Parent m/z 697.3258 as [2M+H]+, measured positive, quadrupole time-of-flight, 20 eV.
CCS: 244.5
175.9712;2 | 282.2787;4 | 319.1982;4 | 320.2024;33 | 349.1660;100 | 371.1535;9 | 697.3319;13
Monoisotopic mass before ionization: 348.1586
Which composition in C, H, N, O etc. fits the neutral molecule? C20H20N4O2
Deduce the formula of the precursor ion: C40H41N8O4+
Give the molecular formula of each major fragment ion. 349.1660 C20H21N4O2+
Q: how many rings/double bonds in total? 13
